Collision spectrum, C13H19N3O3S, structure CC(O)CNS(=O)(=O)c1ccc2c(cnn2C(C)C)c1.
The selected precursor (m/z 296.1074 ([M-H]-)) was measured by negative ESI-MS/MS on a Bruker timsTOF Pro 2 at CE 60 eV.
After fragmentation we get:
(89.027 14)
(116.038 24) = C7H4N2-
(131.049 100)
(132.032 15)
(238.067 18) = C10H12N3O2S-
